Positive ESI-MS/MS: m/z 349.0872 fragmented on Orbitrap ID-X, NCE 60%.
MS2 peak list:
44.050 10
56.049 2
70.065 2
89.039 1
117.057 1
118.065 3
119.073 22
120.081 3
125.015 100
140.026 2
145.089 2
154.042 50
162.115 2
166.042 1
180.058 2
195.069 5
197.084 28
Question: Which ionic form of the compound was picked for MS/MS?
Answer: [M+H]+
Question: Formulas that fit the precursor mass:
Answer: C13H15ClF2N4O3 (-0.4 ppm), C18H18Cl2N2O (+0.9 ppm), C17H12N6OS (+1.7 ppm), C10H22Cl2N4O3S (+2.7 ppm); 56 CHNOPSFCl formulas within 5 ppm
Question: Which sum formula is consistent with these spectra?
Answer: C18H18Cl2N2O
Question: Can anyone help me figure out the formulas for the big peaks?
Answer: 197.084 C10H14ClN2+, 195.069 C10H12ClN2+, 154.042 C8H9ClN+, 125.015 C7H6Cl+, 119.073 C8H9N+, 44.050 C2H6N+
Question: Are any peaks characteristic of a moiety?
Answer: 125.015 = chlorobenzyl
Question: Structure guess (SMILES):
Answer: O=C(Cc1ccc(Cl)cc1)N1CCN(c2ccc(Cl)cc2)CC1
Question: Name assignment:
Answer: 2-(4-chlorophenyl)-1-[4-(4-chlorophenyl)piperazin-1-yl]ethanone
